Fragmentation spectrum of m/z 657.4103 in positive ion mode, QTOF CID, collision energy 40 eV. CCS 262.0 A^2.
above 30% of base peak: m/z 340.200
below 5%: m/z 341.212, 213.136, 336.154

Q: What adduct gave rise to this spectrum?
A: [2M+Na]+
Q: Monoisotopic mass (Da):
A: 317.2103
Q: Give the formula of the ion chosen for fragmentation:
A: C36H54N6NaO4+
Q: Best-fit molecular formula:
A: C18H27N3O2
Q: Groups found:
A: primary amine; urea; benzene ring; piperidine
Q: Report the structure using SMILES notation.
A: NCC1(c2ccccc2)CCN(C(=O)NCC2CCCO2)CC1
